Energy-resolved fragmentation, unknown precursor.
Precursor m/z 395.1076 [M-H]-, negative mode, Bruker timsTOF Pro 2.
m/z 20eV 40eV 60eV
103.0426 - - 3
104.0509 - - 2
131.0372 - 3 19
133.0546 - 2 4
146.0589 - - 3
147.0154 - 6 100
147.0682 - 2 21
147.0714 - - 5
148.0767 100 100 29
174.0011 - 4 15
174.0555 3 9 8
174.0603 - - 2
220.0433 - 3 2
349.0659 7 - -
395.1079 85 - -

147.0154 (C8H5NS-) becomes the base peak at high energy, while 148.0767 (C9H10NO-) holds that role at low energy.
What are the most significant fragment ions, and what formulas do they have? 174.0011 C9H4NOS-, 148.0767 C9H10NO-, 147.0154 C8H5NS-. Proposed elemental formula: C21H20N2O4S. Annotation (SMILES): CCOC(=O)c1cc2cc(NC(=O)Cc3ccc(NC(C)=O)cc3)ccc2s1. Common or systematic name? ethyl 5-[2-(4-acetamidophenyl)acetamido]-1-benzothiophene-2-carboxylate.
